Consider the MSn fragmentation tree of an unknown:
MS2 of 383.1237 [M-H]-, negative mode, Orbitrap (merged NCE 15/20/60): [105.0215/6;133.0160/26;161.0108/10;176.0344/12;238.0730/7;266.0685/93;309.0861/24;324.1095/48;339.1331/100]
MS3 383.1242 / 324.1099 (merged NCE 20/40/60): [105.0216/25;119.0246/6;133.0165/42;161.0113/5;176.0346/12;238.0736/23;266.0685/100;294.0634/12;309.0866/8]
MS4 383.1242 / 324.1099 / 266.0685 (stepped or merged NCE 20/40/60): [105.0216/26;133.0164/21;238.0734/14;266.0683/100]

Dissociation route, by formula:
C20H19N2O6-, minus C2H3O2 gives C18H16N2O4-, minus C3H6O gives C15H10N2O3-
formula	C20H20N2O6
smiles	COc1cc2cc(C(=O)NC(C(=O)O)c3ccccc3)[nH]c2c(OC)c1OC
